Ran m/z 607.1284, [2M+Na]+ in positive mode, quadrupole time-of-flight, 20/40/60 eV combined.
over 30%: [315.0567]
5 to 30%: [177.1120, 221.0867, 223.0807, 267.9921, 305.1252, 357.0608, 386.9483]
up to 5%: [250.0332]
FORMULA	C11H14F2N2O3S
